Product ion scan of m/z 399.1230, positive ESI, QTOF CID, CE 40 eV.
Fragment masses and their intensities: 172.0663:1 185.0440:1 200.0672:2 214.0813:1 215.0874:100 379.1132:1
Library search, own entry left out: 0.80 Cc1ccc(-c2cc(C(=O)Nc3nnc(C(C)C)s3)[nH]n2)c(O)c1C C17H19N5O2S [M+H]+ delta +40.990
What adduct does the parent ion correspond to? [M+Na]+
Neutral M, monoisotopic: 376.1336
Possible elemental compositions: C21H17FN4O2 (+0.6 ppm), C13H30ClN2O4PS (-3.9 ppm), C16H23F2N2O4P (-6.8 ppm), C15H24N2O7S (+8.9 ppm), C10H23ClF2N8OS (-9.1 ppm); 121 CHNOPSFCl formulas within 10 ppm
MolecularFormula: C21H17FN4O2
What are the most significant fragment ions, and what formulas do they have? 215.0874 C14H12FO+
Resolved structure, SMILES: COc1ccc(C(NC(=O)c2cn3cccnc3n2)c2ccc(F)cc2)cc1
Give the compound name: N-[(4-fluorophenyl)(4-methoxyphenyl)methyl]imidazo[1,2-a]pyrimidine-2-carboxamide
